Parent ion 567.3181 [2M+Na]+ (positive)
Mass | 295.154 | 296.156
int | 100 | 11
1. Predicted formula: C15H20N4O
2. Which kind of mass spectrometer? Bruker timsTOF Pro 2
3. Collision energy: stepped 20/40/60 eV
4. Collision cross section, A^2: 245.9
